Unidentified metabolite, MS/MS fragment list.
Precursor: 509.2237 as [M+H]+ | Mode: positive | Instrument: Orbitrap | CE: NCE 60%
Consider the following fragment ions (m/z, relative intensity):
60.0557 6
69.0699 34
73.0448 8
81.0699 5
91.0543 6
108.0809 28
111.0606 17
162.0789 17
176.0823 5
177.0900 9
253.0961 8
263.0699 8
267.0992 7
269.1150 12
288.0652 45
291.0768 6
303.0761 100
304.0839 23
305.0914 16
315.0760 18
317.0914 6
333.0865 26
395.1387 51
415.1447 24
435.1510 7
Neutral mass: 508.2165
Which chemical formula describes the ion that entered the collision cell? C24H32ClF2N6O2+
The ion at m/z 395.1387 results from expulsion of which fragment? C4H12F2O
Provide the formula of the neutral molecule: C24H31ClF2N6O2
Unsaturation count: 11
Can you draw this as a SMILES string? CC1CN(c2ncc(Cl)c(Nc3ccc4c(c3)n(CCC(C)(C)O)c(=O)n4C)n2)CC(C)C1(F)F
